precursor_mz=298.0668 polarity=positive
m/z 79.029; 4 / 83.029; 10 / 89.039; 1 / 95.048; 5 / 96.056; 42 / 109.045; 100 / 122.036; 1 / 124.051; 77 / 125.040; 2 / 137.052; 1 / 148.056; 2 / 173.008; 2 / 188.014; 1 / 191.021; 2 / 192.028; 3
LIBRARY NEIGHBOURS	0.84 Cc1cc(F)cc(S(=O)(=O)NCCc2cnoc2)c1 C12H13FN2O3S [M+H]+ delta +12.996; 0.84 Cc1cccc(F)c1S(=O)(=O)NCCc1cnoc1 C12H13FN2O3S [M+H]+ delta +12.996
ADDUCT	[M+H]+
FORMULA	C12H12FN3O3S
DIAGNOSTIC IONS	109.045 = fluorobenzyl
SMILES	COc1ccc(NS(=O)(=O)c2ccc(F)cc2C)nn1
INSTRUMENT	Bruker timsTOF Pro 2
COLLISION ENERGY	40 eV
CCS	162.4
